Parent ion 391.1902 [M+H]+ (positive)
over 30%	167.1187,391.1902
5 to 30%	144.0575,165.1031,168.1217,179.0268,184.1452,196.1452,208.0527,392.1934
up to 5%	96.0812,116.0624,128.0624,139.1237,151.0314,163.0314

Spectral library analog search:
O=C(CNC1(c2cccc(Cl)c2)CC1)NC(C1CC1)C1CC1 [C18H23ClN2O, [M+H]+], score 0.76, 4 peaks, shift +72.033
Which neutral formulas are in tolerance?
C15H24F2N6O4 (+0.5 ppm), C20H27ClN4O2 (+1.7 ppm), C26H27FS (+3.0 ppm), C15H25ClF2N8 (-7.6 ppm), C20H26N2O6 (+9.8 ppm); 101 CHNOPSFCl formulas within 10 ppm
What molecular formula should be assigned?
C20H27ClN4O2
Assigned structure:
O=C(NCCN1CC2CCCCN2C1=O)C1CNCC1c1ccc(Cl)cc1
Instrument:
Bruker timsTOF Pro 2
Energy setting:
stepped 20/40/60 eV
CCS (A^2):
194.9
